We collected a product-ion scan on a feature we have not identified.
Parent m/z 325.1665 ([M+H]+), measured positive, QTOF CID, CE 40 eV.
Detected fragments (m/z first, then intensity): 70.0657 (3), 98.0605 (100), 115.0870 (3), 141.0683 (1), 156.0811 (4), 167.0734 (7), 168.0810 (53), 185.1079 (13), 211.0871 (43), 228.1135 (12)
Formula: C18H20N4O2
Groups: lactam; urea; benzene ring; pyridine
Smiles: CN1CC(NC(=O)NCc2cccc(-c3cccnc3)c2)CC1=O
